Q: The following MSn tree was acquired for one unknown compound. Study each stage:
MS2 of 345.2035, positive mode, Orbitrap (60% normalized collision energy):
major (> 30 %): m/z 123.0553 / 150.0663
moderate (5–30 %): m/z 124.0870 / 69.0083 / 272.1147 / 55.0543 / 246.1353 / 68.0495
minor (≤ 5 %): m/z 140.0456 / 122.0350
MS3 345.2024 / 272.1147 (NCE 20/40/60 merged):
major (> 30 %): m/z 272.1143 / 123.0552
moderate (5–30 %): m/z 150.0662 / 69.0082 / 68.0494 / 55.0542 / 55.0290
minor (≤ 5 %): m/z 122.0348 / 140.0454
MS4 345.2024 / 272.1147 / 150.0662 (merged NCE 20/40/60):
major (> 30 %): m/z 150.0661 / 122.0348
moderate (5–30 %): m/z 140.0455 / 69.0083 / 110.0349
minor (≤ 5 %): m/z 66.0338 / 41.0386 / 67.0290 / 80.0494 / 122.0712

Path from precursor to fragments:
C17H25N6O2+, minus C4H11N gives C13H14N5O2+, minus C6H6N2O gives C7H8N3O+
Question: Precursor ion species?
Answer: [M+H]+
Question: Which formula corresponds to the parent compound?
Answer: C17H24N6O2
Question: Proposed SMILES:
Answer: n1c(C2CC2)cc(NC(=O)NC(C)(C)C)n1-c1nc(C)c(C)c(=O)[nH]1
